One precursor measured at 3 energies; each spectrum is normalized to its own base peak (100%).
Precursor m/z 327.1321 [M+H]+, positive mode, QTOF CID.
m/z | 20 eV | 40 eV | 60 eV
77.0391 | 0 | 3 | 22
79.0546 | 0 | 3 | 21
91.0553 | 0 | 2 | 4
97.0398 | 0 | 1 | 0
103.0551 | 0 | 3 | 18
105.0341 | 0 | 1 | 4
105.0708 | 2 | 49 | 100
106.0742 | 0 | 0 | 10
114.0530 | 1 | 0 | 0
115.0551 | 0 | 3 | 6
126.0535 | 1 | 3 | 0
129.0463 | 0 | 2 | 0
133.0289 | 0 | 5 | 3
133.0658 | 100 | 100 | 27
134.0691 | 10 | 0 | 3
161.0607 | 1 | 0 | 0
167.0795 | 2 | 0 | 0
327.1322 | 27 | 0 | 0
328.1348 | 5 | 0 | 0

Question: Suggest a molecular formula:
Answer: C16H17F3N2O2
Question: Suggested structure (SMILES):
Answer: N#CCCN(CCC(F)(F)F)C(=O)C1CCOc2ccccc21
